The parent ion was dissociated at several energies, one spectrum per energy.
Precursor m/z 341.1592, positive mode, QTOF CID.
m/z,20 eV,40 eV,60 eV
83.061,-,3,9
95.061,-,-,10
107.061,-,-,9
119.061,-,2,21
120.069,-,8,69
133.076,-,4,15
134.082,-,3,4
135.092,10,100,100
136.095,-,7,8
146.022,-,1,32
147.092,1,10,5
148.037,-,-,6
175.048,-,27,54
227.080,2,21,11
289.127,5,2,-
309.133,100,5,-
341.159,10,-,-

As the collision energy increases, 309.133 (C15H16F3N4+) gives way to 135.092 (C8H11N2+) as the dominant ion.
Question: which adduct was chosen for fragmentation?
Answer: [M+H]+
Question: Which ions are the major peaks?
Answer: 309.133 C15H16F3N4+; 227.080 C11H10F3N2+; 175.048 C7H6F3N2+; 146.022 C6H3F3N+; 135.092 C8H11N2+; 133.076 C8H9N2+; 120.069 C7H8N2+; 119.061 C7H7N2+
Question: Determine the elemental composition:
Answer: C16H19F3N4O
Question: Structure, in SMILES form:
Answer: COC1(c2nccn2C)CCN(c2ccc(C(F)(F)F)cn2)CC1
